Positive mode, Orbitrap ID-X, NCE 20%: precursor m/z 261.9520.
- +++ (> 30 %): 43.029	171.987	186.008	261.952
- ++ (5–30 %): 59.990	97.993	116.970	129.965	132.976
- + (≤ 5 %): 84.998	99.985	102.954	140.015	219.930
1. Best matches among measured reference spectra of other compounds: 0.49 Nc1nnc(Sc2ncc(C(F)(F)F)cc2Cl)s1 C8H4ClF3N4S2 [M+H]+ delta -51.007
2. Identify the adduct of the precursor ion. [M+H]+
3. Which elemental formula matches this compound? C5H3N5O2S3
4. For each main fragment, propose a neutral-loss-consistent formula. 132.976 C2H3N3S2+; 129.965 C3H2N2S2+; 97.993 C3H2N2S+
5. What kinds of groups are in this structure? nitro, thiazole
6. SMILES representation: Nc1nnc(Sc2ncc([N+](=O)[O-])s2)s1
